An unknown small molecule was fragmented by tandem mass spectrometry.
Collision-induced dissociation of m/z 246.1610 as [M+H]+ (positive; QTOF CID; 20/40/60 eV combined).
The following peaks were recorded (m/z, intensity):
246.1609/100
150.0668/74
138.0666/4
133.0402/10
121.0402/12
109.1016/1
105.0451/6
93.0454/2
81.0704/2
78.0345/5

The [M+H]+ assignment implies a neutral mass of 246.1610 - 1.0073 = 245.1537 Da.
5 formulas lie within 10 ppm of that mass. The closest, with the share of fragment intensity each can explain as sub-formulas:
C11H20FN3O2 -0.9 ppm, 3%
C12H24NO2P -3.0 ppm, 3%
C14H19N3O +3.7 ppm, 100%
The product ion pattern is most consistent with C14H19N3O (mass error +3.7 ppm, RDBE 7).
Diagnostic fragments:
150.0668 C7H8N3O+, loss of C7H12
138.0666 C6H8N3O+, loss of C8H12
133.0402 C7H5N2O+, loss of C7H15N
121.0402 C6H5N2O+, loss of C8H15N
105.0451 C6H5N2+, loss of C8H15NO
78.0345 C5H4N+, loss of C9H16N2O
Structural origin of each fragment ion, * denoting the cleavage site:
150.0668 *CN(*)c1cc(C(N)=O)ccn1
138.0666 *N(*)c1cc(C(N)=O)ccn1
121.0402 *c1cc(C(N)=O)ccn1
78.0345 *c1ccnc(*)c1
The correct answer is 2-(octahydro-1H-indol-1-yl)pyridine-4-carboxamide, C14H19N3O, SMILES NC(=O)c1ccnc(N2CCC3CCCCC32)c1.
